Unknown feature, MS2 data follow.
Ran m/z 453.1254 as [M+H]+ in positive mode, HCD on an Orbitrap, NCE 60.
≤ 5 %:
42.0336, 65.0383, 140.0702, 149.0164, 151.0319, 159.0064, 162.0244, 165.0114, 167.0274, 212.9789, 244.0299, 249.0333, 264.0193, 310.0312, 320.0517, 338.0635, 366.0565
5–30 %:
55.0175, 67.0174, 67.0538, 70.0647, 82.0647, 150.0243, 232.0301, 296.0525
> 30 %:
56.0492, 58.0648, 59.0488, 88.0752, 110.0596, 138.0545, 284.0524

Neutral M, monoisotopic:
452.1188
What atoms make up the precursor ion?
C19H25N4O5S2+
Peak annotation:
284.0524 C11H14N3O2S2+, 88.0752 C4H10NO+, 58.0648 C3H8N+
Composition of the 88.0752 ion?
C4H10NO+
Anyone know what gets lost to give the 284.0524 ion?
C8H11NO3
Are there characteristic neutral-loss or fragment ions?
70.0647 = pyrrolinium (proline/pyrrolidine immonium)
Best-fit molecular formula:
C19H24N4O5S2
What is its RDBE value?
10
Detected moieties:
amide, lactam, methoxy, sulfonamide, benzene ring, pyrrolidine, thiazole
What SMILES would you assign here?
COCCN1CC(C(=O)Nc2nc3ccc(S(=O)(=O)N4CCCC4)cc3s2)CC1=O
